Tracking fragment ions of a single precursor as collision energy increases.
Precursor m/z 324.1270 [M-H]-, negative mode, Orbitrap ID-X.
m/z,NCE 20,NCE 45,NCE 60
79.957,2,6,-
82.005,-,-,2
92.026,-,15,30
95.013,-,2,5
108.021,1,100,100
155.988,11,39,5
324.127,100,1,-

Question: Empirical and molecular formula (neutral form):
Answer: C16H23NO4S
Question: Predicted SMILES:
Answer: C(C(=O)N(C)C1CCC(C)CC1)S(=O)(=O)c1ccc(O)cc1
Question: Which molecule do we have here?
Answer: 2-(4-hydroxybenzenesulfonyl)-N-methyl-N-(4-methylcyclohexyl)acetamide
